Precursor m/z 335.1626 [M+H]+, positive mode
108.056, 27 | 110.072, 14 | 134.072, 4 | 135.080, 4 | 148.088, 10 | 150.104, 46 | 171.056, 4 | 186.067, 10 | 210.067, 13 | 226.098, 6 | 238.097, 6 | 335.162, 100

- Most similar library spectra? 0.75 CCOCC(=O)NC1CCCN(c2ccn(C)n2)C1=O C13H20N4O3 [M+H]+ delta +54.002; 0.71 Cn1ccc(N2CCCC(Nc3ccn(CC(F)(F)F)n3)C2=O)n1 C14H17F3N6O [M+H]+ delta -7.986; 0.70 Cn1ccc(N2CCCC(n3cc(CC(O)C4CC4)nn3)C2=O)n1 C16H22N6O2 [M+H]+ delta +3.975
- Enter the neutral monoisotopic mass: 334.1542
- Possible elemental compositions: C16H27ClO5 (+1.9 ppm), C18H18N6O (+3.3 ppm), C14H23FN2O6 (+3.9 ppm), C13H24FN4O3P (-5.0 ppm), C15H24F2N2O2S (+8.0 ppm); 47 CHNOPSFCl formulas within 10 ppm
- what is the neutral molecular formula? C18H18N6O
- Peak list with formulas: 150.104 C8H12N3+, 110.072 C5H8N3+, 108.056 C5H6N3+
- Structure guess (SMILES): Cn1ccc(N2CCC(Nc3ncnc4c3oc3ccccc34)C2)n1
- MS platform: Bruker timsTOF Pro 2
- Energy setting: stepped 20/40/60 eV
- Collision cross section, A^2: 179.1
